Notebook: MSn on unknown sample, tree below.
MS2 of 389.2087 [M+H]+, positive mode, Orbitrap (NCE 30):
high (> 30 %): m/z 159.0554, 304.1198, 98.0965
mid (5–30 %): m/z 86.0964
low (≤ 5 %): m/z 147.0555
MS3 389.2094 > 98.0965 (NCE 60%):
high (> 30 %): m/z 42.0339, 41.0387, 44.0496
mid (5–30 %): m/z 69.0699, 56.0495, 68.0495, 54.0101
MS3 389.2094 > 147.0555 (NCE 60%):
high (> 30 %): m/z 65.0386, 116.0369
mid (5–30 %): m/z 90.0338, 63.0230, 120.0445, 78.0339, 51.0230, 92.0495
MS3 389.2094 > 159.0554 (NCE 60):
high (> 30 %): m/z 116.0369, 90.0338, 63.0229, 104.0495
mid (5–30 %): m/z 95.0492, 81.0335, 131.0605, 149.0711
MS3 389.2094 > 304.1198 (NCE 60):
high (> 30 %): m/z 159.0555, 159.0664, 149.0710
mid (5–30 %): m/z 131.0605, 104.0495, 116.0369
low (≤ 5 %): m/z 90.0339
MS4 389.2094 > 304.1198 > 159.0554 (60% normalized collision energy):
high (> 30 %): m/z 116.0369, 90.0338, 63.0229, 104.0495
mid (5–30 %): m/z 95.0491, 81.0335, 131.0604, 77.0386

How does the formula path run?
C22H25N6O+ -(C16H13N5O)-> C6H12N+
C22H25N6O+ -(C14H18N4)-> C8H7N2O+
C22H25N6O+ -(C13H18N4)-> C9H7N2O+
C22H25N6O+ -(C5H11N)-> C17H14N5O+ -(C8H7N3)-> C9H7N2O+
Formula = C22H24N6O
Class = Organoheterocyclic compounds / Benzimidazoles
Smiles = CC1CCCN1Cc1nc2ccc(NC(=O)c3ccc4c(cnn4C)c3)cc2[nH]1
